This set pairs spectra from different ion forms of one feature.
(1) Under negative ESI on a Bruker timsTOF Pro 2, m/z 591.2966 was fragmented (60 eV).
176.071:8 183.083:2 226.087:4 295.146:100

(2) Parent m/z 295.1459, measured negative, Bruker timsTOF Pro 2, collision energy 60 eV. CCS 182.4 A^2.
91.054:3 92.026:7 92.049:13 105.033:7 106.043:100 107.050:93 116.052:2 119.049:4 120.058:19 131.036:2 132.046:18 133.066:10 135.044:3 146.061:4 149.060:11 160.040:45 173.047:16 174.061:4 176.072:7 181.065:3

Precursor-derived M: 296.1519 from 591.2966 as [2M-H]-, 296.1532 from 295.1459 as [M-H]-.
Which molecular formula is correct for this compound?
C18H20N2O2
Major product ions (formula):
from the [2M-H]- precursor, 295.146 C18H19N2O2-; 176.071 C10H10NO2-
Molecular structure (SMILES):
Cc1cc(O)cc(C(=O)N2CCN(c3ccccc3)CC2)c1
